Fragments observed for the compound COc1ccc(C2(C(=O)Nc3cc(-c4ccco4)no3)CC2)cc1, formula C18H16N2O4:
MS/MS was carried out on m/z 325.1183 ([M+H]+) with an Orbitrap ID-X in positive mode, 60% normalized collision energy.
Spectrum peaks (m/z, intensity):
# moderate (5-30%)
107.0494 115.0546 117.0702 119.0859 132.0574 135.0810
# major (>30%)
91.0544 147.0809
